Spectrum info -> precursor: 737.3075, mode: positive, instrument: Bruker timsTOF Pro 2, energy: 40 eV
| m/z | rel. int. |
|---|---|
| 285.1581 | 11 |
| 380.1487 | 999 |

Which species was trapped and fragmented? [2M+Na]+
Provide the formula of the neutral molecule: C21H19N5O
